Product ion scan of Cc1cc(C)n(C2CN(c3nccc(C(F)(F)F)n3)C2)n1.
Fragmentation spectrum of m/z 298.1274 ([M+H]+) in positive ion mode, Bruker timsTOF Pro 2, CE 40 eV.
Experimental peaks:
```text
• 147.0169 : 655 = C5H2F3N2+
• 152.0627 : 27 = C7H7FN3+
• 155.0424 : 40 = C7H5F2N2+
• 165.0274 : 27 = C8H3F2N2+
• 174.0279 : 196 = C6H3F3N3+
• 176.0441 : 118 = C6H5F3N3+
• 182.0533 : 208 = C8H6F2N3+
• 202.0593 : 1000 = C8H7F3N3+
```
CCS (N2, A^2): 167.6
